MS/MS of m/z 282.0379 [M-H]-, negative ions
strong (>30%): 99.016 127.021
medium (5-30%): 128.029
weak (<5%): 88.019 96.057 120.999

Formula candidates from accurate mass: C11H13N3O2S2 (+0.9 ppm), C13H8F3NO3 (-1.6 ppm), C8H14NO8P (-1.9 ppm), C7H9F3N5O2P (+2.1 ppm), C6H14ClF3N3O2P (-4.4 ppm); 44 CHNOPSFCl formulas within 10 ppm
Elemental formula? C11H13N3O2S2
Molecular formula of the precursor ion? C11H12N3O2S2-
Note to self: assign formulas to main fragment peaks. 128.029 C4H6N3S-
Translate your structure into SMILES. C(=O)(OC)c1csc(CSc2nnc(CC)[nH]2)c1
Instrument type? Bruker timsTOF Pro 2
Collision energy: 60 eV
Collision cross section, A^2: 167.4
